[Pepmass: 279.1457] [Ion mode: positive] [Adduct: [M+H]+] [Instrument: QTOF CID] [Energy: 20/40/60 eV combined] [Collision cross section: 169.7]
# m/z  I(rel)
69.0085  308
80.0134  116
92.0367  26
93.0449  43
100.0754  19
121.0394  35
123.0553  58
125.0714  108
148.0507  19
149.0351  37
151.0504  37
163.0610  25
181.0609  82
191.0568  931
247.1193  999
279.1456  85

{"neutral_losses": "CH4O (methanol) to 247.1193", "formula": "C13H18N4O3", "groups": "methoxy", "smiles": "COCCn1nc(-c2nc(CC(C)C)no2)ccc1=O"}
